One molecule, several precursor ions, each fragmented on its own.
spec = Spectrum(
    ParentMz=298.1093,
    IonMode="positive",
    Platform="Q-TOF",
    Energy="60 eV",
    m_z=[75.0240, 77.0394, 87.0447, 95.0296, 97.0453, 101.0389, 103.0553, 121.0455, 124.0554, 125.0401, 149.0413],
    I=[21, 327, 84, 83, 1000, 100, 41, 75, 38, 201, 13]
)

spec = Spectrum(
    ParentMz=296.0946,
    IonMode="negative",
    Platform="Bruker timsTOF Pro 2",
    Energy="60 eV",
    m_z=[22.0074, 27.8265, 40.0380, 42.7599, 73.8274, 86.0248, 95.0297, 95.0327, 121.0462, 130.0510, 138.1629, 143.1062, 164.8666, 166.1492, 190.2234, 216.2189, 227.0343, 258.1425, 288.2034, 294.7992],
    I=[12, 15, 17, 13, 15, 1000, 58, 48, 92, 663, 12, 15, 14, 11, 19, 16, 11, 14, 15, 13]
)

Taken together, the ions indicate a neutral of 297.1020 from 298.1093 as [M+H]+, 297.1019 from 296.0946 as [M-H]-.
FORMULA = C14H16FNO5
FRAGMENTS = from the [M-H]- precursor, 130.0510 C5H8NO3-, 121.0462 C8H6F-, 95.0297 C6H4F-, 86.0248 C3H4NO2-
SMILES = c1(C(CC(=O)O)NC(=O)C2COCCO2)ccc(F)cc1
NAME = 3-[(1,4-dioxan-2-yl)formamido]-3-(4-fluorophenyl)propanoic acid
